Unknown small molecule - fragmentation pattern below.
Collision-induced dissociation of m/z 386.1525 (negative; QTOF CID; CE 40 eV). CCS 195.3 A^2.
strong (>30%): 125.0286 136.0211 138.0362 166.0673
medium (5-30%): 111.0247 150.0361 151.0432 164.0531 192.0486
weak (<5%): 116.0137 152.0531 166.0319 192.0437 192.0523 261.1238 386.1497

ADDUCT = [M-H]-
FORMULA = C20H22FN3O4
SMILES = c1cc(F)cc2c1N(CC(=O)NC1CCN(C(=O)c3ccco3)CC1)CCO2
NAME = 2-(7-fluoro-3,4-dihydro-2H-1,4-benzoxazin-4-yl)-N-[1-(furan-2-carbonyl)piperidin-4-yl]acetamide
